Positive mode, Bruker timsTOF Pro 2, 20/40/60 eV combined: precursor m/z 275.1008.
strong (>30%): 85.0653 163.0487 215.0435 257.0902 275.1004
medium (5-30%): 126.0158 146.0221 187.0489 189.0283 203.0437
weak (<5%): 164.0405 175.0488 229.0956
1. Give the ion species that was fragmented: [M+H]+
2. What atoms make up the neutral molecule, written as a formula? C12H13F3N2O2
3. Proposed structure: CC1CCC(C(=O)Nc2cc(C(F)(F)F)ccn2)O1
